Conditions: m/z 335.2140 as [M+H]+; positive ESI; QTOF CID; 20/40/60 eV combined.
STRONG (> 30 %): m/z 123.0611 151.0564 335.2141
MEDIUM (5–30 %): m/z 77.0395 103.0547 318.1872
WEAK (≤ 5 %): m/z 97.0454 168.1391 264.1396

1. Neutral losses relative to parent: H3N (ammonia) to 318.1872
2. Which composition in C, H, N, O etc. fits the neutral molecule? C19H27FN2O2
3. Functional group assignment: amide; primary amine; benzene ring; piperidine; aryl fluoride
4. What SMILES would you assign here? Cc1cc(C(=O)N2CCC(C3CC(N)CCO3)CC2)cc(C)c1F
